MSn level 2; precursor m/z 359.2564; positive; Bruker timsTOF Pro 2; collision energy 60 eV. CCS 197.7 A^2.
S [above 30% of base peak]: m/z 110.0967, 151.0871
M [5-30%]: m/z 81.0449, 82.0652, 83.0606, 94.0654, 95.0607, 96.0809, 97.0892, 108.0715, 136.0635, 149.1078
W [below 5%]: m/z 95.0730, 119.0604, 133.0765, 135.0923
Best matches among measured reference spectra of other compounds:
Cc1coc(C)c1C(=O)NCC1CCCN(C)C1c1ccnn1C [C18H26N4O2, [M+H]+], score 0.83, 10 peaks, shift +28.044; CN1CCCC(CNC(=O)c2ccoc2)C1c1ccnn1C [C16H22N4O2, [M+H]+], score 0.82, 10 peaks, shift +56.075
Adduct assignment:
[M+H]+
Mass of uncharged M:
358.2481
Possible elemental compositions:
C21H33F3O (+2.2 ppm), C19H30N6O (+2.8 ppm), C14H30F4N6 (+6.5 ppm); 17 CHNOPSFCl formulas within 10 ppm
Composition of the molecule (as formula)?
C19H30N6O
Formula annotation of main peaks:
151.0871 C8H11N2O+, 149.1078 C9H13N2+, 110.0967 C7H12N+, 95.0607 C5H7N2+, 81.0449 C4H5N2+
Inferred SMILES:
c1cc(C2C(CNC(=O)c3cc(C(C)C)nn3C)CCCN2C)n(C)n1
